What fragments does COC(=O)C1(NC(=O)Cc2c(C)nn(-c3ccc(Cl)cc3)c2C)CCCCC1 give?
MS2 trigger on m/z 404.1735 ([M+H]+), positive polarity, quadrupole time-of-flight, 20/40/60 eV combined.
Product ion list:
strong (>30%): 219.0690 404.1745
medium (5-30%): 98.0969 143.0735 178.0424 247.0636 344.1525
CCS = 204.3
